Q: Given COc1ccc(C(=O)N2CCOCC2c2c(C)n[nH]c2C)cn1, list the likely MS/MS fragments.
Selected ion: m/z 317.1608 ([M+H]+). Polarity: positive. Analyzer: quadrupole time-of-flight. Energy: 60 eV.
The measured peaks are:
over 30%: 136.040 [C7H6NO2+], 95.014 [C5H3O2+], 108.045 [C6H6NO+] | 5 to 30%: 93.022, 80.050 [C5H6N+], 139.087 [C7H11N2O+], 110.085 [C6H10N2+], 109.077 [C6H9N2+], 78.034 [C5H4N+], 79.019 [C5H3O+], 81.034 | up to 5%: 135.056 [C7H7N2O+], 123.056 [C6H7N2O+], 94.066 [C6H8N+], 97.077 [C5H9N2+]
CCS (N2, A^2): 180.3
